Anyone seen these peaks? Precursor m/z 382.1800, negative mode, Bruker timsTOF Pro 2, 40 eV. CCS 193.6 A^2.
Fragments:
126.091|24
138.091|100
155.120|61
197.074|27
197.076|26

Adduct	[M+HCOO]-
Formula	C17H27N3O2S
Precursor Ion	C18H28N3O4S-
Rdbe	6
Groups	amide; urea; thiophene
Smiles	CC(C)(CNC(=O)NCCC(=O)NC1CCCC1)c1cccs1
